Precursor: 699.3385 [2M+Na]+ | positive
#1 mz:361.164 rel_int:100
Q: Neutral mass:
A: 338.1743
Q: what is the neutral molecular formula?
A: C19H22N4O2
Q: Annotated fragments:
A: 361.164 C19H22N4NaO2+
Q: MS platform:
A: Bruker timsTOF Pro 2
Q: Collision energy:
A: 20 eV
Q: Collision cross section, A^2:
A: 263.2
